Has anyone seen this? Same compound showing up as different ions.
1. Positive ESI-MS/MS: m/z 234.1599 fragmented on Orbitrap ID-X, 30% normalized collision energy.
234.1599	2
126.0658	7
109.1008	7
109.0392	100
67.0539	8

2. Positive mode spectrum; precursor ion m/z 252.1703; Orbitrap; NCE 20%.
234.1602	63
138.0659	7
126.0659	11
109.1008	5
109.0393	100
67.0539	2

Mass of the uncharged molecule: 251.1632 from 234.1599 as [M+H-H2O]+, 251.1630 from 252.1703 as [M+H]+.
Neutral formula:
C13H21N3O2
What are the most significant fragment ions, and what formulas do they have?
from the [M+H]+ precursor, 234.1602 C13H20N3O+; 138.0659 C6H8N3O+; 126.0659 C5H8N3O+; 109.1008 C8H13+; 109.0393 C5H5N2O+
SMILES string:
Cn1cc(C(=O)NCC2(O)CCCCCC2)cn1
Name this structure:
N-[(1-hydroxycycloheptyl)methyl]-1-methyl-1H-pyrazole-4-carboxamide
